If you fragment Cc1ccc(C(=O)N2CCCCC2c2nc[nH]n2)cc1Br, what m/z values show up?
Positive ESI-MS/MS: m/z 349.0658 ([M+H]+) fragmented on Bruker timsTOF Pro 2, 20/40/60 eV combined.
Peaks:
[89.039,7%]|[90.047,12%]|[168.965,39%]|[196.960,100%]|[349.066,44%]
Ion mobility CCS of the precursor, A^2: 173.0
